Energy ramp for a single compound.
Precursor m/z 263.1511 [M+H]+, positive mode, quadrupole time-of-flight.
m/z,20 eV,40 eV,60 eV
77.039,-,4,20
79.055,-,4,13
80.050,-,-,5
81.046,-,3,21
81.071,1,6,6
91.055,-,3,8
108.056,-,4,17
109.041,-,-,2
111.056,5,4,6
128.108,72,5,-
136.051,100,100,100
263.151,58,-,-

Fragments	136.051 C6H6N3O+, 128.108 C7H14NO+, 108.056 C5H6N3+, 81.046 C4H5N2+, 79.055 C6H7+, 77.039 C6H5+
Formula	C13H18N4O2
Smiles	Cc1nnccc1NC(=O)N1CC2(CCCOC2)C1
